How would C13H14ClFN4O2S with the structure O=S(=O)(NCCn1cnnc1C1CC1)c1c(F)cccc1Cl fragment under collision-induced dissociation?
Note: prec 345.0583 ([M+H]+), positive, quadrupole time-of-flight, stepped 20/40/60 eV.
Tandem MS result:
Peak m/z:
74.0152,82.0402,108.9845,110.0719,116.9909,128.9909,144.9857,156.9972,192.9527,235.9943,345.0584
Relative:
0.03,0.03,0.14,0.38,0.18,0.67,0.48,0.15,0.66,0.28,1.00
